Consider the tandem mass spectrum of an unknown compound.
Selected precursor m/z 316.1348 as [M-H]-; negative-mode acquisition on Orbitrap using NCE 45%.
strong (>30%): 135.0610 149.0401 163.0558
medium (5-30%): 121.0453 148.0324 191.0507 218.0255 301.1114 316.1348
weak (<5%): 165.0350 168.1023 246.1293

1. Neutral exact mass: 317.1427
2. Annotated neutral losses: CH3 (a methyl radical) to 301.1114
3. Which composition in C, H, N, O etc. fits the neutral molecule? C18H20FNO3
4. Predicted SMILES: CC(=O)C1=C(O)C(=O)N(C2CCCCC2)C1c1ccc(F)cc1
